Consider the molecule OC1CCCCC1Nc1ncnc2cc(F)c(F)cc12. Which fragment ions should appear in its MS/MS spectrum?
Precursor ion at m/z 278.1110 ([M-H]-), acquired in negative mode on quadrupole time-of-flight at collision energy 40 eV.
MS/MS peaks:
+++, above 30% of base peak | 180.038 [C8H4F2N3-]
++, 5-30% | 138.016,153.027,165.027 [C8H3F2N2-],178.022 [C8H2F2N3-],193.046,278.111 [C14H14F2N3O-]
+, below 5% | 167.043 [C8H5F2N2-],191.031,192.036 [C9H4F2N3-],217.045,276.096
CCS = 172.4
